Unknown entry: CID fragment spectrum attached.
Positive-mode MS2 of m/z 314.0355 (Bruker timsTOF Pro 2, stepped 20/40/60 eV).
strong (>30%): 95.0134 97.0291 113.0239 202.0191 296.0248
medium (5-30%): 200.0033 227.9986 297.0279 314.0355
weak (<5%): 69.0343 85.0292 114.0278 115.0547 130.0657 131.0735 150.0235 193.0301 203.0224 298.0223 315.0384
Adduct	[M+H]+
Neutral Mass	313.0272
Precursor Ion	C14H14Cl2NO3+
Fragments	296.0248 C14H12Cl2NO2+; 227.9986 C10H8Cl2NO+; 202.0191 C9H10Cl2N+; 200.0033 C9H8Cl2N+; 113.0239 C5H5O3+; 97.0291 C5H5O2+; 95.0134 C5H3O2+; 69.0343 C4H5O+
Neutral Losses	H2O (water) to 296.0248
Formula	C14H13Cl2NO3
Rdbe	8
Groups	carboxylic acid, amide, benzene ring, aryl chloride
Smiles	O=C(O)C1(C(=O)N2CCc3cc(Cl)cc(Cl)c3C2)CC1
Name	1-(6,8-dichloro-1,2,3,4-tetrahydroisoquinoline-2-carbonyl)cyclopropane-1-carboxylic acid
